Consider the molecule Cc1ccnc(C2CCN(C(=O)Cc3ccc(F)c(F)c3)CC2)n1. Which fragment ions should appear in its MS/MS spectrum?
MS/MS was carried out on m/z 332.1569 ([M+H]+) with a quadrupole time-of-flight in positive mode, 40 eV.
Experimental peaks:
127.036 = 58, 135.093 = 8, 146.085 = 8, 161.108 = 100, 176.119 = 40, 178.134 = 70
Collision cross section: 167.7
